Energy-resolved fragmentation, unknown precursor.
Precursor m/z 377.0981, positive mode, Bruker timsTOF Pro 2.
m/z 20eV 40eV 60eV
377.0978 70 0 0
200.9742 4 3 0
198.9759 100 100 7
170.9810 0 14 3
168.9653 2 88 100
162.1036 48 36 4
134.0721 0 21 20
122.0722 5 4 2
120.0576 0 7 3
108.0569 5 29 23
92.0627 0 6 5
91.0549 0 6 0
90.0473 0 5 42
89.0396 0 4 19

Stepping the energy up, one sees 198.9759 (C8H8BrO+) lose its lead to 168.9653 (C7H6Br+).
Q: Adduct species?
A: [M+H]+
Q: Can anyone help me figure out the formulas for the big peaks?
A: 198.9759 C8H8BrO+, 170.9810 C7H8Br+, 168.9653 C7H6Br+, 162.1036 C9H12N3+, 134.0721 C7H8N3+, 108.0569 C5H6N3+, 90.0473 C7H6+, 89.0396 C7H5+
Q: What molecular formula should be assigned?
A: C17H21BrN4O
Q: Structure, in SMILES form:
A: c1c(Br)ccc(OC)c1CNC1CCN(c2ncccn2)CC1
